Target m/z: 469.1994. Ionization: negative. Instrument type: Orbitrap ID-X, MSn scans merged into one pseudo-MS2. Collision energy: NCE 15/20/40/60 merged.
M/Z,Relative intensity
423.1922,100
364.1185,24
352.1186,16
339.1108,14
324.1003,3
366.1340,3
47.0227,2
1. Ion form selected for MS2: [M+HCOO]-
2. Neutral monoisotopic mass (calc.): 424.2012
3. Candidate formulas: C25H24N6O (+0.1 ppm), C23H33ClO5 (-1.1 ppm), C11H30F2N8O5S (-3.8 ppm), C27H33ClS (+4.8 ppm); 66 CHNOPSFCl formulas within 5 ppm
4. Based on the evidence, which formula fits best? C25H24N6O
5. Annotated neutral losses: CH2O2 (formic acid from the adduct) to 423.1922
6. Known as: meta-Hoechst
7. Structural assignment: CN1CCN(c2ccc3nc(-c4ccc5nc(-c6cccc(O)c6)[nH]c5c4)[nH]c3c2)CC1
